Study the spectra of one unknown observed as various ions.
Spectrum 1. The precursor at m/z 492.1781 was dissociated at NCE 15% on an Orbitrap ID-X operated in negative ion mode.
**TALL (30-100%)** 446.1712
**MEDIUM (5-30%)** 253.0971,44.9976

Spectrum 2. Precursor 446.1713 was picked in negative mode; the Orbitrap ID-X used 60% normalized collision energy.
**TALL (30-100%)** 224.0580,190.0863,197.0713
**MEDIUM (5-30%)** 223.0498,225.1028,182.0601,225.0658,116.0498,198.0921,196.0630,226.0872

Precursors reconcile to 447.1799 from 492.1781 as [M+HCOO]-, 447.1786 from 446.1713 as [M-H]-.
Which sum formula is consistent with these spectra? C25H25N3O5
What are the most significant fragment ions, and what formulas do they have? from the [M+HCOO]- precursor, 446.1712 C25H24N3O5-; 253.0971 C15H13N2O2-
Connectivity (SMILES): CCN1C(=O)c2cc(NC(=O)NCc3ccc(OC)c(OC)c3)ccc2Oc2ccccc21
